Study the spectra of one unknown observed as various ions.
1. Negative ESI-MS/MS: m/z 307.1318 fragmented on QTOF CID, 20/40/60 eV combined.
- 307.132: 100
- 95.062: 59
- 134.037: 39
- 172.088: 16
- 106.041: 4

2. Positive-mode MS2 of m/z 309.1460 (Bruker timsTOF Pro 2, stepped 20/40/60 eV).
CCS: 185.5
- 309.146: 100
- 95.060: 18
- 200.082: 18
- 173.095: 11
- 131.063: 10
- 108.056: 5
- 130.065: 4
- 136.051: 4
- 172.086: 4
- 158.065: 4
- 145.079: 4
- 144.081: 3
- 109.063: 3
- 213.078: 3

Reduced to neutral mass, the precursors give 308.1391 from 307.1318 as [M-H]-; 308.1387 from 309.1460 as [M+H]+.
Top-ranked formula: C16H16N6O
Interpreted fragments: from the [M+H]+ precursor, 200.082 C11H10N3O+; 172.086 C10H10N3+; 136.051 C6H6N3O+; 108.056 C5H6N3+; 95.060 C5H7N2+
Translate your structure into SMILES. C(=O)(Nc1ccc(N)nc1)c1ccc(-n2nc(C)cc2C)nc1
